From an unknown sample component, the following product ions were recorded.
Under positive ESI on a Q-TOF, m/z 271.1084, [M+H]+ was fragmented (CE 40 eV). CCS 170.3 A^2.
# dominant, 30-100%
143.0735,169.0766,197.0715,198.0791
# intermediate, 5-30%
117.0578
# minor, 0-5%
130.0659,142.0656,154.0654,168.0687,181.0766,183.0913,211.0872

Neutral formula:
C15H14N2O3
Translate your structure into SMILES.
COC(=O)COc1ccc(C=Cc2ccncn2)cc1
What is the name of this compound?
methyl 2-{4-[2-(pyrimidin-4-yl)ethenyl]phenoxy}acetate
